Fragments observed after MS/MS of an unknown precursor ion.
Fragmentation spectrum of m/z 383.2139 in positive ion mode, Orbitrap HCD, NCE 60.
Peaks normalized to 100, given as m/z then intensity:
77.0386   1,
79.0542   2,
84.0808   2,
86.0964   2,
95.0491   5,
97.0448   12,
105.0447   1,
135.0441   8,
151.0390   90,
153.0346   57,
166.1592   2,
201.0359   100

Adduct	[M+H]+
Neutral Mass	382.2068
Precursor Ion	C20H29F2N2O3+
Fragments	201.0359 C9H7F2O3+; 153.0346 C8H6FO2+; 151.0390 C8H7O3+; 135.0441 C8H7O2+; 95.0491 C6H7O+
Diagnostic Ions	135.0441 = methylenedioxybenzyl or methoxybenzoyl
Formula	C20H28F2N2O3
Rdbe	7
Smiles	FC(F)Oc1cc2c(cc1CNC1CCC(N3CCCCC3)CC1)OCO2
